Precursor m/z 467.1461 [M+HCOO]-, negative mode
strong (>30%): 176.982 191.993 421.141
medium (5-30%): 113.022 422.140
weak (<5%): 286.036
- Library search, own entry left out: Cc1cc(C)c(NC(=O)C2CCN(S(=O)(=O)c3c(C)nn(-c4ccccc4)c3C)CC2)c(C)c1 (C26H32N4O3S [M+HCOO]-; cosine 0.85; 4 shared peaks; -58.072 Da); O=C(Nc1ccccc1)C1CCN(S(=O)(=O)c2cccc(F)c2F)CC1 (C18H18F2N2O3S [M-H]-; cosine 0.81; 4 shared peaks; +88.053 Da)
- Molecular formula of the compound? C21H24F2N2O3S
- Structural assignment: O=C(NCCCc1ccccc1)C1CCN(S(=O)(=O)c2ccc(F)c(F)c2)CC1
- Instrument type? Bruker timsTOF Pro 2
- Which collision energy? 40 eV
- CCS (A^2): 206.9
